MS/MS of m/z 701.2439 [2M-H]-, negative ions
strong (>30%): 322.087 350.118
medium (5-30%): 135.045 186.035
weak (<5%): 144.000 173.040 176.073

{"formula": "C16H21N3O4S", "smiles": "CCn1cc(S(=O)(=O)N2CCOC(c3cccc(O)c3)C2)nc1C", "name": "3-{4-[(1-ethyl-2-methyl-1H-imidazol-4-yl)sulfonyl]morpholin-2-yl}phenol", "instrument": "Bruker timsTOF Pro 2", "collision_energy": "60 eV", "ccs": "247.1"}
